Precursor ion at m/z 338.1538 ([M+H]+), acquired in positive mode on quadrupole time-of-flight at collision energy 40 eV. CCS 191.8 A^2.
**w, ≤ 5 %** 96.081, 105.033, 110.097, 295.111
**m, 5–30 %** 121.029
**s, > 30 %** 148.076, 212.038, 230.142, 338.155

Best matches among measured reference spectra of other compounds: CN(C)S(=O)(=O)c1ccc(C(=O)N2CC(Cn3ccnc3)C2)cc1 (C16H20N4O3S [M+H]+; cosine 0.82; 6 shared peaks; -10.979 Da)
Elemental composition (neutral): C16H23N3O3S
MS2 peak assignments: 295.111 C14H19N2O3S+; 230.142 C14H18N2O+; 212.038 C9H10NO3S+; 148.076 C9H10NO+; 105.033 C7H5O+; 96.081 C6H10N+
Are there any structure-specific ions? 105.033 = benzoyl
Can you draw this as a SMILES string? CCNS(=O)(=O)c1ccc(C(=O)N2CC3CN(C)CC3C2)cc1
